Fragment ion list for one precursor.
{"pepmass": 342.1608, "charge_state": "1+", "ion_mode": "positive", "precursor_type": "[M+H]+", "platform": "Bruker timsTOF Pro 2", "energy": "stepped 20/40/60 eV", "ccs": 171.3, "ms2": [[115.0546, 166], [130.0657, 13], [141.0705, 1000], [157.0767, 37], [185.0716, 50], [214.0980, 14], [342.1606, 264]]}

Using [M+H]+, the arithmetic 342.1608 - 1.0073 gives 341.1535 Da for M.
Against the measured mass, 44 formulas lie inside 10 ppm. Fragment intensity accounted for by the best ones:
C14H21ClFN7 +1.2 ppm, 100%
C19H20FN3O2 -1.3 ppm, 100%
C22H19N3O +2.1 ppm, 100%
C12H17F2N9O +3.3 ppm, 100%
C19H23N3OS -7.8 ppm, 100%
Parsimony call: C22H19N3O (+2.1 ppm, RDBE 15) beats C14H21ClFN7, which covers the fragments equally but needs more heteroatom kinds.
Reading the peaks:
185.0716 C11H9N2O+, loss of C11H11N
157.0767 C10H9N2+, loss of C12H11NO
141.0705 C11H9+, loss of C11H11N3O
Compound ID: N-[(naphthalen-2-yl)methyl]-2-[4-(1H-pyrazol-1-yl)phenyl]acetamide; molecular formula C22H19N3O; SMILES O=C(Cc1ccc(-n2cccn2)cc1)NCc1ccc2ccccc2c1
Other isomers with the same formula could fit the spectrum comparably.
